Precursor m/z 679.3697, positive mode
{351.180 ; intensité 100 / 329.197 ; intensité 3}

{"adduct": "[2M+Na]+", "neutral_mass": "328.1899", "formula": "C18H24N4O2", "rdbe": "9", "instrument": "Bruker timsTOF Pro 2", "collision_energy": "60 eV", "ccs": "257.3"}
